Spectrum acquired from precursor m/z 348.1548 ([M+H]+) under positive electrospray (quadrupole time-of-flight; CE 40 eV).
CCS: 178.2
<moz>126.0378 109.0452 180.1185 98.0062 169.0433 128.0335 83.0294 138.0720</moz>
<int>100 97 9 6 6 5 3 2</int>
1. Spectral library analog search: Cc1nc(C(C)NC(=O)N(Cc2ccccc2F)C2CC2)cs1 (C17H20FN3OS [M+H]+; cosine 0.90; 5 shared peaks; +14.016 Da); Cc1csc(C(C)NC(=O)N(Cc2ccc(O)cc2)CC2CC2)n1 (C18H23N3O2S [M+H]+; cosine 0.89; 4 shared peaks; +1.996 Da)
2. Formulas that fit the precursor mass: C18H22FN3OS (+2.2 ppm), C13H17N9O3 (+6.0 ppm), C12H27ClFN3O3S (+8.5 ppm), C9H26ClN7O3S (-9.0 ppm), C23H22ClN (+9.9 ppm); 62 CHNOPSFCl formulas within 10 ppm
3. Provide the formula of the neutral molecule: C18H22FN3OS
4. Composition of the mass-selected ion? C18H23FN3OS+
5. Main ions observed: 180.1185 C11H15FN+, 169.0433 C7H9N2OS+, 126.0378 C6H8NS+, 109.0452 C7H6F+, 98.0062 C4H4NS+
6. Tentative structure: CCC(NC(=O)N(Cc1ccccc1F)C1CCC1)c1nccs1
7. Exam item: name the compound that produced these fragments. 1-cyclobutyl-1-[(2-fluorophenyl)methyl]-3-[1-(1,3-thiazol-2-yl)propyl]urea
